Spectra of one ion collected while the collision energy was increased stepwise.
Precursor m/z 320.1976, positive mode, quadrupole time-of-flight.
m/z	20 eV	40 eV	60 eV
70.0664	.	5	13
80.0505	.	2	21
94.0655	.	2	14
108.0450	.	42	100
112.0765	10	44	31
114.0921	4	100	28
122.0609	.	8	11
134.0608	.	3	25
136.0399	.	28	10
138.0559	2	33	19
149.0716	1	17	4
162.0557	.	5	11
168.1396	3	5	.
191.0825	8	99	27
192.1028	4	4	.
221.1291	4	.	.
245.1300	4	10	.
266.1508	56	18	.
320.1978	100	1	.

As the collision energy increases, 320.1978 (C17H26N3O3+) gives way to 108.0450 (C6H6NO+) as the dominant ion.
ADDUCT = [M+H]+
FRAGMENTS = 266.1508 C13H20N3O3+; 191.0825 C10H11N2O2+; 162.0557 C9H8NO2+; 149.0716 C8H9N2O+; 138.0559 C7H8NO2+; 136.0399 C7H6NO2+; 134.0608 C8H8NO+; 122.0609 C7H8NO+
FORMULA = C17H25N3O3
SMILES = Cc1cc(O)nc(C(=O)N(CC2CC2)CC2CN(C)CCO2)c1
